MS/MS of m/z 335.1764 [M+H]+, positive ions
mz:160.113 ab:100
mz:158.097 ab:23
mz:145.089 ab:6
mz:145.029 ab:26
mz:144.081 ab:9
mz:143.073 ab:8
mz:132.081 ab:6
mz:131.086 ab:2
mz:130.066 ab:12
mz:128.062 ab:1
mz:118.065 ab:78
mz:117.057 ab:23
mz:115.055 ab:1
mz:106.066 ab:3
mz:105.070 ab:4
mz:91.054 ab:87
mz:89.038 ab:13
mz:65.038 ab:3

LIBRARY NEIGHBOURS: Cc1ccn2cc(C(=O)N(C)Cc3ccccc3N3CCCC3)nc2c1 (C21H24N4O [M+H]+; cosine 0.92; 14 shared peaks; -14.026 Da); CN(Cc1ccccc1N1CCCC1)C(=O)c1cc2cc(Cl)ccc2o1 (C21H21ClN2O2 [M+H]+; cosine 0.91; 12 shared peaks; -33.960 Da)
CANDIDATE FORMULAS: C21H22N2O2 (+3.0 ppm), C15H24F2N2O4 (-3.9 ppm), C16H28FO4P (-5.4 ppm), C16H20F2N6 (-7.9 ppm), C14H27FN4S2 (+9.0 ppm); 38 CHNOPSFCl formulas within 10 ppm
FORMULA: C21H22N2O2
PRECURSOR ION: C21H23N2O2+
FRAGMENTS: 160.113 C11H14N+; 158.097 C11H12N+; 145.029 C9H5O2+; 130.066 C9H8N+; 118.065 C8H8N+; 117.057 C8H7N+; 91.054 C7H7+; 89.038 C7H5+
DIAGNOSTIC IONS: 91.054 = benzyl/tropylium
SMILES: CN(Cc1ccccc1N1CCCC1)C(=O)c1cc2ccccc2o1
NAME: N-methyl-N-{[2-(pyrrolidin-1-yl)phenyl]methyl}-1-benzofuran-2-carboxamide
INSTRUMENT: Bruker timsTOF Pro 2
COLLISION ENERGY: 60 eV
CCS: 181.3
